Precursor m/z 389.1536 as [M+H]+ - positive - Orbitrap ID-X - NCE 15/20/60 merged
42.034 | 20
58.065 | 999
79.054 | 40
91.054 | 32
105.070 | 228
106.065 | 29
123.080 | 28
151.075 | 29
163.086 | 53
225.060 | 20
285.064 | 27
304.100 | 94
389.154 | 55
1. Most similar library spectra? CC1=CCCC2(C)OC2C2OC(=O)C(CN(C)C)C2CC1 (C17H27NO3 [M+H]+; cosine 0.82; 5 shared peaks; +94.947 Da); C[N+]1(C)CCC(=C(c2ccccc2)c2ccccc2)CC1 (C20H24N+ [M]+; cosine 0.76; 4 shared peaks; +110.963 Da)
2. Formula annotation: C20H24N2O4S
3. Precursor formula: C20H25N2O4S+
4. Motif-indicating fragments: 91.054 = benzyl/tropylium
5. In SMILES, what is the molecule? COc1c(C)cc(S(=O)(=O)Nc2ccc(CC(=O)NC3CC3)cc2)cc1C
